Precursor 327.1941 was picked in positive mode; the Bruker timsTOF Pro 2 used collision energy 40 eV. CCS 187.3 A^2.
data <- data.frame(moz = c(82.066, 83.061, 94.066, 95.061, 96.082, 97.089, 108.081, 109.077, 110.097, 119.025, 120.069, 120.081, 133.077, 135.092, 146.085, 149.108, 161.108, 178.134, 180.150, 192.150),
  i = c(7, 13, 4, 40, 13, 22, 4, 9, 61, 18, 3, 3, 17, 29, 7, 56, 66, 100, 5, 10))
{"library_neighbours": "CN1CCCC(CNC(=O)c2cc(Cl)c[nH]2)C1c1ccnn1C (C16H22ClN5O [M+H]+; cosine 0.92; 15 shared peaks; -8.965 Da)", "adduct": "[M+H]+", "formula": "C17H22N6O", "fragments": "178.134 C10H16N3+; 161.108 C10H13N2+; 110.097 C7H12N+", "groups": "amide; tertiary amine; nitrile; piperidine; pyrazole", "smiles": "CN1CCCC(CNC(=O)c2cc(C#N)c[nH]2)C1c1ccnn1C"}
